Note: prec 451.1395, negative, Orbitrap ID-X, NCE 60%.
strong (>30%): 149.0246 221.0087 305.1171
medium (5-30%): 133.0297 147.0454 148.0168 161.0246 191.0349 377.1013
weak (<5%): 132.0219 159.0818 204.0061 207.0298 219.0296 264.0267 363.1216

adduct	[M-H]-
precursor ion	C25H23O8-
formula	C25H24O8
rdbe	14
class	Benzopyrans / 1-benzopyrans
groups	ester; lactone; phenol; methoxy; benzene ring
smiles	COC(=O)C1(Cc2ccc3c(c2)C=CC(C)(C)O3)OC(=O)C(OC)=C1c1ccc(O)c(O)c1
